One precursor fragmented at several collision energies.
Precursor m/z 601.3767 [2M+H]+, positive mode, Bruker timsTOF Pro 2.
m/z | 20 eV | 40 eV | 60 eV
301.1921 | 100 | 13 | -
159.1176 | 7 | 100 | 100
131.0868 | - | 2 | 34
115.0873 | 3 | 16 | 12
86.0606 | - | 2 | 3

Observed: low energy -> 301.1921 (C18H25N2O2+) base peak; high energy -> 159.1176 (C12H15+) base peak.
{"formula": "C18H24N2O2", "smiles": "Cc1cc(C)cc(C2(C(=O)N3CCNC(=O)CC3)CCC2)c1"}
